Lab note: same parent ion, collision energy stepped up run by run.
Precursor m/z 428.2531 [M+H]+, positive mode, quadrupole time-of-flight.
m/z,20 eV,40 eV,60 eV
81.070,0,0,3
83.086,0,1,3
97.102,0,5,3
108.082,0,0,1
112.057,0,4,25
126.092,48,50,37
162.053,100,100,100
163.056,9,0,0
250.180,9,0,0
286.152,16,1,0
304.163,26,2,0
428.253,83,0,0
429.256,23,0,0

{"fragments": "304.163 C14H21F3N3O+; 286.152 C14H19F3N3+; 162.053 C7H7F3N+; 126.092 C7H12NO+", "formula": "C22H32F3N3O2", "smiles": "Cn1ccc(C(NC(=O)C2CCC(NC(=O)CC3CCCCC3)CC2)C(F)(F)F)c1"}
